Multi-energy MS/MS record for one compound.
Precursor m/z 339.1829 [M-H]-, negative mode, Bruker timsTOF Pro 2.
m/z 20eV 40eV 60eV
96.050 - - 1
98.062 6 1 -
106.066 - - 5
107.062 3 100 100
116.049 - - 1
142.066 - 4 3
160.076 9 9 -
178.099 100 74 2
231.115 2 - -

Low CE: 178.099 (C9H12N3O-) most intense. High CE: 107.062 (C6H7N2-) most intense.
Question: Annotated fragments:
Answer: 178.099 C9H12N3O-, 107.062 C6H7N2-
Question: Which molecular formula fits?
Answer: C19H24N4O2
Question: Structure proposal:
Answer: Cc1ccc(NC(=O)CN(C)CCC(=O)Nc2ccccc2C)nc1
